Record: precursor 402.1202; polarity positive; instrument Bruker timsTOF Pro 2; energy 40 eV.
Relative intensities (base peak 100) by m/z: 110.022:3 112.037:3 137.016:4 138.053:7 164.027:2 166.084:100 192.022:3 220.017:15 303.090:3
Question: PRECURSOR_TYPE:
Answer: [M+H]+
Question: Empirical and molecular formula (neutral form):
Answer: C18H19ClF3N3O2
Question: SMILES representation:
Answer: FC(F)(F)CN1CCCC(NC(=O)Cc2coc(-c3ccc(Cl)cc3)n2)C1
